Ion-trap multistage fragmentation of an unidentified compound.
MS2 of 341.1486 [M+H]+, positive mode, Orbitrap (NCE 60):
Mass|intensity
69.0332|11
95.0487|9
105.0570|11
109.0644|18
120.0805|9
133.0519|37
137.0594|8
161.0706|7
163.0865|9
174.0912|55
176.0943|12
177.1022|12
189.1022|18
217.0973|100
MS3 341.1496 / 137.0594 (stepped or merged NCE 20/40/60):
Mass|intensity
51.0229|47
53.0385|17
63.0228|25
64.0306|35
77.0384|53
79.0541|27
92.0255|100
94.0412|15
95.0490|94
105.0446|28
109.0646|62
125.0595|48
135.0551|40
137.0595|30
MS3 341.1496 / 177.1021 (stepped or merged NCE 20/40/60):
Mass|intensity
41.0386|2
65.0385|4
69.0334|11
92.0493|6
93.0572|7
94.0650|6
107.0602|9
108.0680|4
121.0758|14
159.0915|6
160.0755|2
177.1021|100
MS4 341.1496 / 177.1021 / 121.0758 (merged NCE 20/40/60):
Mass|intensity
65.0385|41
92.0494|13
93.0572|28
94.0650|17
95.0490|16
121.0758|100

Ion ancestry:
C19H21N2O4+, minus C11H12N2O2 gives C8H9O2+
C19H21N2O4+, minus C9H8O3 gives C10H13N2O+, minus C3H4O gives C7H9N2+
Formula:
C19H20N2O4
Can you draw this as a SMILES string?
COc1ccc(OCC(=O)Nc2ccc(N3CCCC3=O)cc2)cc1
